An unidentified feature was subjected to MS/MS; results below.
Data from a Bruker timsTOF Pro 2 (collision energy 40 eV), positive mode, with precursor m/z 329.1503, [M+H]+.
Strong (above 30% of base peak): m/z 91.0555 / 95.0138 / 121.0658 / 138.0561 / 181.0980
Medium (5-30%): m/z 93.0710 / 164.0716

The [M+H]+ assignment implies a neutral mass of 329.1503 - 1.0073 = 328.1430 Da.
The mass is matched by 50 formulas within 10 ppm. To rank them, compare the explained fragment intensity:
C11H20N8O2S +0.1 ppm, 100%
C15H21FN2O5 -1.3 ppm, 100%
C18H20N2O4 +2.2 ppm, 100%
Fragment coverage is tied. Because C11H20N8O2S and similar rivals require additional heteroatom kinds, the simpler C18H20N2O4 is chosen (+2.2 ppm; RDBE 10).
Top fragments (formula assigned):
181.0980 C9H13N2O2+, loss of C9H8O2
138.0561 C7H8NO2+, loss of C11H13NO2
121.0658 C8H9O+, loss of C10H12N2O3
95.0138 C5H3O2+, loss of C13H18N2O2
91.0555 C7H7+, loss of C11H14N2O4; benzyl/tropylium
Substructures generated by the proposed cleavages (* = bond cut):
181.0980 *N1CCN(C(=O)c2ccco2)CC1
121.0658 *Cc1ccccc1OC
95.0138 *C(=O)c1ccco1
91.0555 *Cc1ccccc1*
Conclusion: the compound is COc1ccccc1CC(=O)N1CCN(C(=O)c2ccco2)CC1, formula C18H20N2O4.
